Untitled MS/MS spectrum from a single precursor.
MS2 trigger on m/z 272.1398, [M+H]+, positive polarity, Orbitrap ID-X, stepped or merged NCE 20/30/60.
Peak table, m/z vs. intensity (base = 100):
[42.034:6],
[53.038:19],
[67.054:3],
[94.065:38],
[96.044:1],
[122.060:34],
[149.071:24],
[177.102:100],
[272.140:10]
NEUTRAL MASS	271.1321
PRECURSOR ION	C15H18N3O2+
FRAGMENTS	177.102 C10H13N2O+; 149.071 C8H9N2O+; 122.060 C7H8NO+; 94.065 C6H8N+; 42.034 C2H4N+
FORMULA	C15H17N3O2
RDBE	9
GROUPS	amide; pyridine
SMILES	c1(C)nc(C2CC2)oc1C(=O)N(CC)c1ccncc1
